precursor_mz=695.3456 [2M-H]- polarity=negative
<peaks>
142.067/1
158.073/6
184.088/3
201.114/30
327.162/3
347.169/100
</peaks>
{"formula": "C18H22F2N4O", "fragments": "347.169 C18H21F2N4O-, 201.114 C11H13N4-, 158.073 C9H8N3-", "groups": "amide; benzene ring; piperazine; imidazole", "smiles": "O=C(C1CCC(F)(F)CC1)N1CCN(c2nc3ccccc3[nH]2)CC1", "instrument": "Bruker timsTOF Pro 2", "collision_energy": "60 eV", "ccs": "260.5"}
